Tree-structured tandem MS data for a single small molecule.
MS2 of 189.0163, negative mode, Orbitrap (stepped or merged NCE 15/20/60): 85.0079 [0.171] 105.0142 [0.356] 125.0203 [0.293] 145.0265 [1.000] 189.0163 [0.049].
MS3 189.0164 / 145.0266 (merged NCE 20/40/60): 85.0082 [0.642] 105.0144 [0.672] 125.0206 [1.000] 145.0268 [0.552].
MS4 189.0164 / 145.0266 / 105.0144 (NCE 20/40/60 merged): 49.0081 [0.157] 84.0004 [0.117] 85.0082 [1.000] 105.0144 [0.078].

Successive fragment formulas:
C8H4F3O2-, minus CO2 gives C7H4F3-, minus F2H2 gives C7H2F-
Adduct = [M-H]-
Formula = C8H5F3O2
Name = 4-(difluoromethyl)-2-fluorobenzoic acid
Smiles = O=C(O)c1ccc(C(F)F)cc1F
